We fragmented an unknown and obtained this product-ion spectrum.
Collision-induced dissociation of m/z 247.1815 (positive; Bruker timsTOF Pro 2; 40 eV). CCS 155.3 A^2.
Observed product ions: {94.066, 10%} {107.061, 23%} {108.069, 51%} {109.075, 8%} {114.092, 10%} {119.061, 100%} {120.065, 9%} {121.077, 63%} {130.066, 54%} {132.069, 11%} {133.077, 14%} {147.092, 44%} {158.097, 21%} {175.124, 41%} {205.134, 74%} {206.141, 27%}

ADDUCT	[M+H]+
NEUTRAL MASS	246.1732
PRECURSOR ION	C15H23N2O+
FRAGMENTS	205.134 C12H17N2O+, 130.066 C9H8N+, 121.077 C7H9N2+, 119.061 C7H7N2+, 108.069 C6H8N2+
FORMULA	C15H22N2O
RDBE	6
GROUPS	alcohol, aniline nitrogen, benzene ring, piperidine
SMILES	C=CCNc1ccccc1N1CCC(CO)CC1
NAME	(1-{2-[(prop-2-en-1-yl)amino]phenyl}piperidin-4-yl)methanol
